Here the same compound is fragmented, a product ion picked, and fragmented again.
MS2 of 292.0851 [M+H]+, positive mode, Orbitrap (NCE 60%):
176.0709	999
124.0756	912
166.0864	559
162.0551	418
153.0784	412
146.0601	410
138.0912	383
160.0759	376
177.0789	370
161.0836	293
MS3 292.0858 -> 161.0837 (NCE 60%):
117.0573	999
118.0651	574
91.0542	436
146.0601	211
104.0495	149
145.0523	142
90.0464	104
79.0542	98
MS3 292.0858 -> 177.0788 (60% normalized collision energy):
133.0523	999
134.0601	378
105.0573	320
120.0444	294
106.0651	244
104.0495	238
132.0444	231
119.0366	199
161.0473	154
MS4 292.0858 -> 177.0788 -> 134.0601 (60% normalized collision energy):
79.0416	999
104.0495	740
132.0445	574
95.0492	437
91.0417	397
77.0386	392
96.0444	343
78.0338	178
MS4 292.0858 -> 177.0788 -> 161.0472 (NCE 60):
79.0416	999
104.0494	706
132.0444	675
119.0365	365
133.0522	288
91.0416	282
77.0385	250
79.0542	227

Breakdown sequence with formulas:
C11H18NO6S+ -(CH7O5S)-> C10H11NO+
C11H18NO6S+ -(CH7O4S)-> C10H11NO2+ -(C2H3O)-> C8H8NO+
C11H18NO6S+ -(CH7O4S)-> C10H11NO2+ -(CH4)-> C9H7NO2+
{"formula": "C11H17NO6S", "name": "3-((3,5-Dimethoxyphenyl)amino)-2-hydroxypropane-1-sulfonic acid", "smiles": "COc1cc(NCC(O)CS(=O)(=O)O)cc(OC)c1"}
